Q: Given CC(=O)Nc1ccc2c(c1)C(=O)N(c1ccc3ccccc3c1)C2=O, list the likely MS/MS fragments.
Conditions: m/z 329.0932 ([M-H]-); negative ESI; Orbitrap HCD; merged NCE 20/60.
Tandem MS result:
strong (>30%): 329.0930 [C20H13N2O3-] 287.0824 [C18H11N2O2-]
medium (5-30%): 117.0453 [C7H5N2-] 285.0667 [C18H9N2O2-]
weak (<5%): 41.9980 [CNO-]
